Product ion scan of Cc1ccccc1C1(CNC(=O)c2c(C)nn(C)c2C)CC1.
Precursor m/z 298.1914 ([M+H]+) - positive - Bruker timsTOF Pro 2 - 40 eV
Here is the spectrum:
strong (>30%): 111.092 [C6H11N2+] 137.071 [C7H9N2O+]
medium (5-30%): 105.070 [C8H9+] 110.084 [C6H10N2+] 115.055 [C9H7+] 117.070 [C9H9+] 130.078 [C10H10+] 154.098 [C7H12N3O+]
weak (<5%): 70.065 [C4H8N+] 91.055 [C7H7+] 109.076 [C6H9N2+] 145.101 [C11H13+] 298.192 [C18H24N3O+]
CCS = 177.1
